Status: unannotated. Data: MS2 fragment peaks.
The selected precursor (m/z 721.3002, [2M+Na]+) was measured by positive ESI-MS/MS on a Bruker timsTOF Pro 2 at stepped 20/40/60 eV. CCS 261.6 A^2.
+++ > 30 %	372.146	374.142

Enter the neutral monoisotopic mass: 349.1557
State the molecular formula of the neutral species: C18H24ClN3O2
Can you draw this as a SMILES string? CC(=O)N1CCCN(C(=O)NCC2(c3ccc(Cl)cc3)CC2)CC1
